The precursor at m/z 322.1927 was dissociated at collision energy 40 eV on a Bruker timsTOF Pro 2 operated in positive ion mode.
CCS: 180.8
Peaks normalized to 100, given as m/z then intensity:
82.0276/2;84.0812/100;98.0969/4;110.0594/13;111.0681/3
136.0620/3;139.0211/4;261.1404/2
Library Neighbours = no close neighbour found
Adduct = [M+H]+
Formula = C17H24FN3O2
Rdbe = 7
Name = 2-(4-fluorophenyl)-N-(2-{[(2-methylcyclopentyl)carbamoyl]amino}ethyl)acetamide
Smiles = CC1CCCC1NC(=O)NCCNC(=O)Cc1ccc(F)cc1
